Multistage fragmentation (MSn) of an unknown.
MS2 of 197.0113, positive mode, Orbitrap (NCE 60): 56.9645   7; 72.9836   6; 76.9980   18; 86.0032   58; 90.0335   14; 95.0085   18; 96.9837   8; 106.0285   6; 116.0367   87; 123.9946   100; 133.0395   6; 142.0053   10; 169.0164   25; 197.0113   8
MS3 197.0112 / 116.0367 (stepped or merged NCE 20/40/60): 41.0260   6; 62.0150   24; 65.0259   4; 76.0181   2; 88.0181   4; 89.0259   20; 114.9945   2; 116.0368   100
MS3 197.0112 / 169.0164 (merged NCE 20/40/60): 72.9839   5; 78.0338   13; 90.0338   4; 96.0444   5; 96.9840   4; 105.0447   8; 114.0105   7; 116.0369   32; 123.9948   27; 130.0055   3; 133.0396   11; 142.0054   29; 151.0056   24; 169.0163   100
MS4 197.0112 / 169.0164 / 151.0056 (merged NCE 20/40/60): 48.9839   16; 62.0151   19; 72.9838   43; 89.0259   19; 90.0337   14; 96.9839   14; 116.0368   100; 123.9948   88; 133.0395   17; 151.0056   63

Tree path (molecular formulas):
C8H6ClN2O2+, minus CH2ClO2 gives C7H4N2+
C8H6ClN2O2+, minus CO gives C7H6ClN2O+, minus H2O gives C7H4ClN2+
Ion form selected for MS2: [M+H]+
From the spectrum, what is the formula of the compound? C8H5ClN2O2
Give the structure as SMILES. O=C(O)c1cc2c(Cl)cccn2n1
